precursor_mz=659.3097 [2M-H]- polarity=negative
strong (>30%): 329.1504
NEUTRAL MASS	330.1580
FORMULA	C18H22N2O4
INSTRUMENT	Bruker timsTOF Pro 2
COLLISION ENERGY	20 eV
CCS	239.9
